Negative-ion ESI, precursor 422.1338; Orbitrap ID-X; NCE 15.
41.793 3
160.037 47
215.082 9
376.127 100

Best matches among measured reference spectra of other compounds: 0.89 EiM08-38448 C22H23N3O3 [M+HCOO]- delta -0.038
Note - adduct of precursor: [M+HCOO]-
Neutral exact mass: 377.1351
Formula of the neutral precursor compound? C19H18F3N3O2
Exercise: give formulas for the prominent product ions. 376.127 C19H17F3N3O2-; 215.082 C12H11N2O2-; 160.037 C7H5F3N-
Identify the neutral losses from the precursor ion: CH2O2 (formic acid from the adduct) to 376.127
Index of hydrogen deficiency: 11
What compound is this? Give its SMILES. O=C(NCC1CC(=O)N(c2ccccc2)C1)Nc1ccccc1C(F)(F)F
